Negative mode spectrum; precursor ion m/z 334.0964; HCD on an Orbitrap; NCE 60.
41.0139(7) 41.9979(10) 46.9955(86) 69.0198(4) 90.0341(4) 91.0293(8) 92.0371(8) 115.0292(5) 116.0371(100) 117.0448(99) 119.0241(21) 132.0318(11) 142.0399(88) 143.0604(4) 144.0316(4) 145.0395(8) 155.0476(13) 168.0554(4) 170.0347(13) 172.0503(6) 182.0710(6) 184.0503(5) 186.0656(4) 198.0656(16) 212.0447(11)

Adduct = [M-H]-
Formula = C14H17N5O3S
Fragments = 90.0341 C6H4N-, 46.9955 CH3S-, 41.9979 CNO-
Diagnostic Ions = 41.9979 = cyanate
Class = Amino acids, peptides, and analogues
Smiles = COC(=O)C(CCSC)NC(=O)c1cccc(-n2cnnn2)c1
